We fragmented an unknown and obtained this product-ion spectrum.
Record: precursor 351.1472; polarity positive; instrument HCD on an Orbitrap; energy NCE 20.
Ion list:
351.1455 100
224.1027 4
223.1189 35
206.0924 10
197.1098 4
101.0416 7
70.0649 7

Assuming [M+H]+, what neutral mass results? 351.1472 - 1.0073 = 350.1399 Da.
Formula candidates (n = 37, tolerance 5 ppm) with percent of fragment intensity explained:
C14H24F2N4S2 -3.2 ppm, 100%
C16H22N4O3S -3.8 ppm, 100%
C12H18N10OS +3.8 ppm, 100%
The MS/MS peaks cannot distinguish C16H22N4O3S from C14H24F2N4S2. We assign C16H22N4O3S (-3.8 ppm error, RDBE 8).
Fragment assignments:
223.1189 C10H15N4O2+, loss of C6H8OS
206.0924 C10H12N3O2+, loss of C6H11NOS
197.1098 C10H17N2S+, loss of C6H6N2O3
101.0416 C5H9S+, loss of C11H14N4O3
70.0649 C4H8N+, loss of C12H15N3O3S; pyrrolinium (proline/pyrrolidine immonium)
Structural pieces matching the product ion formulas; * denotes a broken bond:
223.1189 *NC1CCN(C(=O)c2cc(=O)[nH]c(C)n2)C1
206.0924 *C1CCN(C(=O)c2cc(=O)[nH]c(C)n2)C1
101.0416 *C1CCCSC1
70.0649 *C1CCN(*)C1
Formula C16H22N4O3S - structure Cc1nc(C(=O)N2CCC(NC(=O)C3CCCSC3)C2)cc(=O)[nH]1.
